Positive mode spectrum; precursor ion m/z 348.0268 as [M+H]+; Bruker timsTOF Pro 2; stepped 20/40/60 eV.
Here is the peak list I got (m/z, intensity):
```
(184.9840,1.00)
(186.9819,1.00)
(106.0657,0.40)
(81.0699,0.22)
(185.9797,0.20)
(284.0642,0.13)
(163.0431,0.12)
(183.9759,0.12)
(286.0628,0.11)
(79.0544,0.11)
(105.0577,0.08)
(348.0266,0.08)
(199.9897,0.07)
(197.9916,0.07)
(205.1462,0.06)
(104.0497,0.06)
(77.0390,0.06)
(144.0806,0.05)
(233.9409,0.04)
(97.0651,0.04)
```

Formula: C13H18BrNO3S
Smiles: c1cc(Br)cc(C)c1NS(=O)(=O)CC1CCCCO1
